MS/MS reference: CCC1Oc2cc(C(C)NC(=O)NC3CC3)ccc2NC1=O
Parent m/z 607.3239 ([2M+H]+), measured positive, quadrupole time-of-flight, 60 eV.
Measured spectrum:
69.0340(4);136.0762(19);162.0553(6);186.0911(5);204.1027(100)
